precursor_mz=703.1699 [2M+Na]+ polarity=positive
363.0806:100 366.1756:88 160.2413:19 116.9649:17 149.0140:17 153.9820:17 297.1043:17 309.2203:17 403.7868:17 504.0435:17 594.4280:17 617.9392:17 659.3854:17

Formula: C15H17FN2O4S
Name: 3-[(2-fluorophenoxy)methyl]-5-{[1-(methanesulfonylmethyl)cyclopropyl]methyl}-1,2,4-oxadiazole
Smiles: n1oc(CC2(CS(C)(=O)=O)CC2)nc1COc1ccccc1F
Instrument: Bruker timsTOF Pro 2
Collision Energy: 20 eV
Ccs: 229.8
